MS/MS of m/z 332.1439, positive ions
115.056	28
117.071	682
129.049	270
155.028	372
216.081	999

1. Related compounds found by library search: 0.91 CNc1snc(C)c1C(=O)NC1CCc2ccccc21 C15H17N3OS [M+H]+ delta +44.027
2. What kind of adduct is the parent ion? [M+H]+
3. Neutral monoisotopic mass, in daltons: 331.1354
4. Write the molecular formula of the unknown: C17H21N3O2S
5. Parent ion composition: C17H22N3O2S+
6. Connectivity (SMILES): CCc1cnc(NC(=O)N(CCO)C2CCc3ccccc32)s1
7. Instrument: Bruker timsTOF Pro 2
8. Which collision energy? 20 eV
9. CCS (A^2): 179.4
